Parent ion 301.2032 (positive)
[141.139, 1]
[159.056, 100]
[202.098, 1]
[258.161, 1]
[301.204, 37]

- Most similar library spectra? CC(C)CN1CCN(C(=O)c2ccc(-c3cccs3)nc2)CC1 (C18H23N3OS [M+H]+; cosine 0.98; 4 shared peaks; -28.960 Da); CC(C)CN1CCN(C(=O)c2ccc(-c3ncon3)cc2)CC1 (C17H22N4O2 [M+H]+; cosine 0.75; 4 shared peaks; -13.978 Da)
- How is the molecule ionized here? [M+H]+
- Formula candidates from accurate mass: C14H25FN4O2 (-0.8 ppm), C15H29N2O2P (-2.5 ppm), C17H24N4O (+3.0 ppm), C16H29ClN2O (-3.1 ppm), C10H21FN10 (+8.2 ppm); 11 CHNOPSFCl formulas within 10 ppm
- Suggest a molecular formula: C17H24N4O
- Ion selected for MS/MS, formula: C17H25N4O+
- Major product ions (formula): 159.056 C9H7N2O+
- SMILES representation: CCC(C)N1CCN(C(=O)c2ccc3c(c2)ncn3C)CC1
- Compound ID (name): 5-[4-(butan-2-yl)piperazine-1-carbonyl]-1-methyl-1H-1,3-benzodiazole
- Instrument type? Bruker timsTOF Pro 2
- Which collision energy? 20 eV
- CCS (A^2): 179.5
